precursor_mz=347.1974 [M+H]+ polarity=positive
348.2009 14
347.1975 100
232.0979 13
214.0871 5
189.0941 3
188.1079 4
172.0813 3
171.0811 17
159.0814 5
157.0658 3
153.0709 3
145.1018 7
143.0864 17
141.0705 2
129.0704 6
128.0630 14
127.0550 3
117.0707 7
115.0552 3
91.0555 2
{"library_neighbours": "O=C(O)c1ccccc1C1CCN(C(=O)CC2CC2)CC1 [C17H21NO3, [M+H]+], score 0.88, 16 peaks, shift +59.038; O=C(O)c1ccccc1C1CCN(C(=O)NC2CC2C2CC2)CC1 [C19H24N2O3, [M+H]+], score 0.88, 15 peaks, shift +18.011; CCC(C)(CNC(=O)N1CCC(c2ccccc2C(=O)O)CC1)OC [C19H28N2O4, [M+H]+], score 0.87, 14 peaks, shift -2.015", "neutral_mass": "346.1893", "formula": "C19H26N2O4", "fragments": "171.0811 C12H11O+; 143.0864 C11H11+; 128.0630 C10H8+", "name": "2-(1-{[(3-ethyloxetan-3-yl)methyl]carbamoyl}piperidin-4-yl)benzoic acid", "smiles": "O1CC(CC)(CNC(=O)N2CCC(c3ccccc3C(=O)O)CC2)C1", "instrument": "Bruker timsTOF Pro 2", "collision_energy": "stepped 20/40/60 eV", "ccs": "185.1"}
